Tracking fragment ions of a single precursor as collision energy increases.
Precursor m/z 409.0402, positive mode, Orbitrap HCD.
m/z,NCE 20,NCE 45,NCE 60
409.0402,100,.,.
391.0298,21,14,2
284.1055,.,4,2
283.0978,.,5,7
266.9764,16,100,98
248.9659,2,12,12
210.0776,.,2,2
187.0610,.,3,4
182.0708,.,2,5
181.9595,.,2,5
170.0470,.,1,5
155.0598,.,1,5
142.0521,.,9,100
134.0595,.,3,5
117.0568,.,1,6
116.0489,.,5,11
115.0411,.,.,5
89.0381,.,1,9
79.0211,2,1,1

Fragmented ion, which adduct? [M+H]+
Neutral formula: C18H13BrN6O
Give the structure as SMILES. O=C(Nc1cn[nH]c1-c1ccccn1)c1ccn(-c2ccc(Br)cc2)n1
